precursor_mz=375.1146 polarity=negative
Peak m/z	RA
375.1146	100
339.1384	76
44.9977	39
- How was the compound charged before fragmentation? [M+Cl]-
- neutral_monoisotopic_mass: 340.1457
- What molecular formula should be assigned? C16H24N2O4S
- Annotated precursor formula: C16H24ClN2O4S-
- Note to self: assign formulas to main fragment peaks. 339.1384 C16H23N2O4S-
- What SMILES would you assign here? N(C(C)C)S(=O)(=O)c1ccc(C(=O)N2CCC(C)C(O)C2)cc1
- Library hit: 4-(3-hydroxy-4-methylpiperidine-1-carbonyl)-N-(propan-2-yl)benzene-1-sulfonamide
- Instrument: Orbitrap ID-X, MSn scans merged into one pseudo-MS2
- Energy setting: merged NCE 15/20/40/60
